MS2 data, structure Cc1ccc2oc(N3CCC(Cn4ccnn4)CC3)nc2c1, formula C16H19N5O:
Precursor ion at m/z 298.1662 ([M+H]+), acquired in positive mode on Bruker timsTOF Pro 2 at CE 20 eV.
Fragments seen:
# m/z intensity assignment
149.072 4 C8H9N2O+
161.072 23 C9H9N2O+
175.087 20 C10H11N2O+
187.087 3 C11H11N2O+
201.103 6 C12H13N2O+
227.119 5 C14H15N2O+
229.134 82 C14H17N2O+
270.159 3
298.167 100 C16H20N5O+
